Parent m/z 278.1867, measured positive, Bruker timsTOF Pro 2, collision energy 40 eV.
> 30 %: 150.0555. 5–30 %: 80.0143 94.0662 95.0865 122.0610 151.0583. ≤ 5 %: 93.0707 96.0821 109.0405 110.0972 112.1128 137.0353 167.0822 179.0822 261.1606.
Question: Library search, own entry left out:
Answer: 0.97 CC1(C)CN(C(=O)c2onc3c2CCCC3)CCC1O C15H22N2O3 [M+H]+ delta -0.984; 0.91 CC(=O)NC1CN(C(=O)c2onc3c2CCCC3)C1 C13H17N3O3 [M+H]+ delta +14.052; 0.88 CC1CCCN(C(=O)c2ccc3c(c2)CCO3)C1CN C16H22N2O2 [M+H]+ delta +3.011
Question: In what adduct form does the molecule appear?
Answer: [M+H]+
Question: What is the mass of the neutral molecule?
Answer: 277.1790
Question: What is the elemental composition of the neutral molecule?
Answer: C15H23N3O2
Question: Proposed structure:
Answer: CC(N)C1CCN(C(=O)c2onc3c2CCCC3)CC1
